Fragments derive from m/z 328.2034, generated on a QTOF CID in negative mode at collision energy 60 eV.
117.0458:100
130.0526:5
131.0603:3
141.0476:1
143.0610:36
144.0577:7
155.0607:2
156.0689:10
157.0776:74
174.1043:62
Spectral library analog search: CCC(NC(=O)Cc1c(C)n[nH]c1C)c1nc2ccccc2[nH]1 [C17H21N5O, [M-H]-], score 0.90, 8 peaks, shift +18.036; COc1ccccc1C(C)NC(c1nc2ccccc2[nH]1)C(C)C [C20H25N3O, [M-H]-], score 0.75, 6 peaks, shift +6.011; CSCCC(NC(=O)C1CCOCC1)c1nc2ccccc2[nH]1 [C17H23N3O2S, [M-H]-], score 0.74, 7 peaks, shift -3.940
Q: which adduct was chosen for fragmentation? [M-H]-
Formula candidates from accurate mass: C11H29ClFN7O (+0.2 ppm), C19H27N3O2 (+1.1 ppm), C15H23N9 (+9.2 ppm); 20 CHNOPSFCl formulas within 10 ppm
Determine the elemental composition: C19H27N3O2
What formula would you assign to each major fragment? 174.1043 C10H12N3-; 157.0776 C10H9N2-; 156.0689 C10H8N2-; 143.0610 C9H7N2-; 117.0458 C7H5N2-
Compound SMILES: C1CC(CCCC(=O)NC(CC)c2nc3ccccc3[nH]2)CCO1
